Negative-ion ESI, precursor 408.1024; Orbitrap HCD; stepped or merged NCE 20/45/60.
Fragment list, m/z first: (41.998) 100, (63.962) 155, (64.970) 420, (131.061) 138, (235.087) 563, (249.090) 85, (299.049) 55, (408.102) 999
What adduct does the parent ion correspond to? [M-H]-. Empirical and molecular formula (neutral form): C21H19N3O4S. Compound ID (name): N-[(5-METHYLFURAN-2-YL)METHYL]-3-[3-(4-METHYLPHENYL)-1,2,4-OXADIAZOL-5-YL]BENZENE-1-SULFONAMIDE. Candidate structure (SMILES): Cc1ccc(-c2noc(-c3cccc(S(=O)(=O)NCc4ccc(C)o4)c3)n2)cc1.
